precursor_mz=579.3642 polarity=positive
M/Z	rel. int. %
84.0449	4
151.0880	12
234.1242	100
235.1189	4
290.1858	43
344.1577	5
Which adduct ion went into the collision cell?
[2M+H]+
Formula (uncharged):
C16H23N3O2
Exercise: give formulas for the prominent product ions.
290.1858 C16H24N3O2+, 234.1242 C12H16N3O2+, 151.0880 C8H11N2O+
Structure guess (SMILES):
CCc1cncc(C(=O)NC2CC(=O)N(C(C)(C)C)C2)c1
Name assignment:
N-(1-tert-butyl-5-oxopyrrolidin-3-yl)-5-ethylpyridine-3-carboxamide
MS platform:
Bruker timsTOF Pro 2
CE:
40 eV
Collision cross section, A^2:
241.1
